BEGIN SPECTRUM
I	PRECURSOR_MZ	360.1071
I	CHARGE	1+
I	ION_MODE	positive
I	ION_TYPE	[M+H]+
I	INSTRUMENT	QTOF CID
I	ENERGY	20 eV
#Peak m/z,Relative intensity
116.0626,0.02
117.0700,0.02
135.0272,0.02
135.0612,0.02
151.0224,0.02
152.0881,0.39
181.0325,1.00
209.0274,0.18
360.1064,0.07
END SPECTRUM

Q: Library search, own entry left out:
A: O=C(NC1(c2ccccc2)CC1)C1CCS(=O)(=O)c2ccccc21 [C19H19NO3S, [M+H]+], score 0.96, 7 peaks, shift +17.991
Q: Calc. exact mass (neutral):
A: 359.0991
Q: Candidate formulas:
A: C12H18N5O6P (+1.0 ppm), C19H18FNO3S (+1.9 ppm), C9H16F3N7O3S (+3.0 ppm), C22H17NO2S (+5.1 ppm); 93 CHNOPSFCl formulas within 10 ppm
Q: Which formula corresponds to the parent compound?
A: C19H18FNO3S
Q: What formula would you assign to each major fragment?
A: 209.0274 C10H9O3S+, 152.0881 C9H11FN+
Q: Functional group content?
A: amide, sulfone, benzene ring, aryl fluoride
Q: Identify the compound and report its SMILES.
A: c1ccc2c(c1)C(C(=O)NC1(c3ccccc3F)CC1)CCS2(=O)=O
